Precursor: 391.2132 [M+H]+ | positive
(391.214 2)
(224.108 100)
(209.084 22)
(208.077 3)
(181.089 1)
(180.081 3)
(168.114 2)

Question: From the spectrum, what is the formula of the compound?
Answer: C23H26N4O2
Question: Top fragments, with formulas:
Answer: 224.108 C15H14NO+; 208.077 C14H10NO+
Question: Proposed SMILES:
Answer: Cc1cccc(Nc2ccccc2C(=O)N2CCOC(Cn3cccn3)C2)c1C
Question: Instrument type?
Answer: Bruker timsTOF Pro 2
Question: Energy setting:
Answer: stepped 20/40/60 eV
Question: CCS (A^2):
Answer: 185.2
